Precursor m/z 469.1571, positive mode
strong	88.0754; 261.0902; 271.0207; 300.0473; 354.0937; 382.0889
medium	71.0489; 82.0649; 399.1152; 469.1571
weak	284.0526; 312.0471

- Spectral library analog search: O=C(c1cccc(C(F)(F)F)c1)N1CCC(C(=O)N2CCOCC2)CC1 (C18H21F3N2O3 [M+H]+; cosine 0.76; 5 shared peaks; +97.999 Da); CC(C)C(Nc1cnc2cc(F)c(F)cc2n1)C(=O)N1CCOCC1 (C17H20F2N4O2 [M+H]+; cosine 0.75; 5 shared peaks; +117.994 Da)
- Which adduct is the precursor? [M+H]+
- what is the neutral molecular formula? C20H28N4O5S2
- 2D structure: Cc1sc(-c2noc(C(C)C)n2)cc1S(=O)(=O)N1CCC(C(=O)N2CCOCC2)CC1
- Which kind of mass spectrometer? Orbitrap ID-X
- Which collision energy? 30% (normalized)
